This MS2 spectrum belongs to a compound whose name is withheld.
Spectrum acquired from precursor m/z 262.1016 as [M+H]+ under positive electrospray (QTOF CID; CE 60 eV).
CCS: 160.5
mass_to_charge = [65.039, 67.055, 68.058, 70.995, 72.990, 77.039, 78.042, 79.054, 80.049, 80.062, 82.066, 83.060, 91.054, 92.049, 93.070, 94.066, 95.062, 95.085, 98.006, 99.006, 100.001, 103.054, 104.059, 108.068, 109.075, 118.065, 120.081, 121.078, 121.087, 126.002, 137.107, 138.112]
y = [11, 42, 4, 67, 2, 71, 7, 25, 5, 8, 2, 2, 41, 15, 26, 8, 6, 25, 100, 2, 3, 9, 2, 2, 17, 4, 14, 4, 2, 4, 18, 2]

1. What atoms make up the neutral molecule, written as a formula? C13H15N3OS
2. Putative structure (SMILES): c1nc(Cc2nc(C3CCCC4CC43)no2)cs1
